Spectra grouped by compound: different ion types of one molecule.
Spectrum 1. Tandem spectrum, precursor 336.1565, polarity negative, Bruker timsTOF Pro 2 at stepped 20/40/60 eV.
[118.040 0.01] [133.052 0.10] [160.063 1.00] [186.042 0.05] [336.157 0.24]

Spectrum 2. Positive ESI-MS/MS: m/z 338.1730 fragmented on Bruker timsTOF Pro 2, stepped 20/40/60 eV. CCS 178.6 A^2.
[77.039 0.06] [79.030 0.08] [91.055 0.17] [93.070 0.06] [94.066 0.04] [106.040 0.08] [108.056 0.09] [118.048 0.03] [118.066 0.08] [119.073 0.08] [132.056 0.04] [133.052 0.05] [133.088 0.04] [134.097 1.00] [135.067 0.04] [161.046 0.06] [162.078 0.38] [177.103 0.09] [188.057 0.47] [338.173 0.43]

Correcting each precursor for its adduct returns 337.1638 from 336.1565 as [M-H]-, 337.1657 from 338.1730 as [M+H]+.
Formula: C17H19N7O
Fragments: from the [M+H]+ precursor, 188.057 C8H6N5O+, 177.103 C10H13N2O+, 162.078 C7H8N5+, 134.097 C9H12N+, 91.055 C7H7+
Smiles: CN(C)c1cccc(CNC(=O)Nc2cnn(-c3ncccn3)c2)c1
